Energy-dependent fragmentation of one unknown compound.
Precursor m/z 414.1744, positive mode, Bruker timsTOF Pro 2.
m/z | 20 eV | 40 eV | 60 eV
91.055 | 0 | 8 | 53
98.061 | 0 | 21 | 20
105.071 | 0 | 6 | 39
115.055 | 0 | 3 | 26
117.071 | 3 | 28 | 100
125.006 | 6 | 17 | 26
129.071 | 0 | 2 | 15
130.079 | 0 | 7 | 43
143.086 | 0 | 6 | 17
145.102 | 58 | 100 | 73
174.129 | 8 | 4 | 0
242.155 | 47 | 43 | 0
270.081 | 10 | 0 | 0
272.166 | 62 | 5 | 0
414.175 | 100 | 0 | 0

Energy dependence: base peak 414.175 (C23H28NO4S+) at low CE -> 117.071 (C9H9+) at high CE.
Selected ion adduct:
[M+H]+
Predicted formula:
C23H27NO4S
What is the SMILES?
CC1(c2ccccc2)CC(NC(=O)C2(S(=O)(=O)c3ccccc3)CCOCC2)C1
